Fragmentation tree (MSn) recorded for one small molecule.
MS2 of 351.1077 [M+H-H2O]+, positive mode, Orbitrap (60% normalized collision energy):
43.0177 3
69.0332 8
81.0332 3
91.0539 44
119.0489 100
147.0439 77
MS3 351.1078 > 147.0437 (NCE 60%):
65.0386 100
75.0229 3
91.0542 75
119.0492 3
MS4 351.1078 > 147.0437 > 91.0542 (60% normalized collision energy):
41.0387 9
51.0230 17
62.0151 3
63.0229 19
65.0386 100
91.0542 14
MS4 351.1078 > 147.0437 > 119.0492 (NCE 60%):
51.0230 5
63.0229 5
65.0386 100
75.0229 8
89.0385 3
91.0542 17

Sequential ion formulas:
C17H19O8+ -(C8H12O6)-> C9H7O2+ -(C2O2)-> C7H7+
C17H19O8+ -(C8H12O6)-> C9H7O2+ -(CO)-> C8H7O+
Based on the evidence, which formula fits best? C17H20O9. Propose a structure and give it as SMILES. C(C)(=O)OC1C(O)C(CO)OC(O)C1OC(=O)C=Cc1ccc(O)cc1.
